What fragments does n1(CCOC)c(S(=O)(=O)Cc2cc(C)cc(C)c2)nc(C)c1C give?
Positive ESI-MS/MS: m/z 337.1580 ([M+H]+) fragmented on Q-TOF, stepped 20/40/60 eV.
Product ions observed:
mz <- c(77.039, 91.055, 103.054, 104.062, 109.076, 117.070, 119.086, 201.070, 215.154, 273.197, 337.159)
intensity <- c(4, 18, 4, 5, 7, 5, 100, 13, 7, 53, 20)
ion <- c("C6H5+", "C7H7+", "C8H7+", "C8H8+", "C6H9N2+", "C9H9+", "C9H11+", NA, NA, NA, "C17H25N2O3S+")
Ion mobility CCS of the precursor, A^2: 172.5
